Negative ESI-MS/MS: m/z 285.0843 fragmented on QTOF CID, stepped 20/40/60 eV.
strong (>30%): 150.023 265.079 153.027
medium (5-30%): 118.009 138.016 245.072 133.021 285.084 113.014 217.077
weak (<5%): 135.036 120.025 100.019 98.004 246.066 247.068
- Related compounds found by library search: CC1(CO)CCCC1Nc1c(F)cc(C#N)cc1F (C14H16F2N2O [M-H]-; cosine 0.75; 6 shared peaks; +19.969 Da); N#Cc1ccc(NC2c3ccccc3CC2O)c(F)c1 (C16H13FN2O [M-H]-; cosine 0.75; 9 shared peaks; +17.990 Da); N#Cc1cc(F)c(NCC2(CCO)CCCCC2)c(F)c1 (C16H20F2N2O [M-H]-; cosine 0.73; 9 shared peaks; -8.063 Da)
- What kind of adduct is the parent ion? [M-H]-
- Formulas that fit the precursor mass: C9H20FN2O3PS (-0.2 ppm), C16H12F2N2O (-0.7 ppm), C11H21ClFO3P (+5.2 ppm); 42 CHNOPSFCl formulas within 10 ppm
- From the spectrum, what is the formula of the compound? C16H12F2N2O
- Main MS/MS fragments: 265.079 C16H10FN2O-; 245.072 C16H9N2O-; 153.027 C7H3F2N2-; 138.016 C7H2F2N-; 118.009 C7HFN-
- Parent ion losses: FH (hydrogen fluoride) to 265.079
- Give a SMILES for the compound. c1c(C#N)cc(F)c(NC2c3ccccc3CC2O)c1F
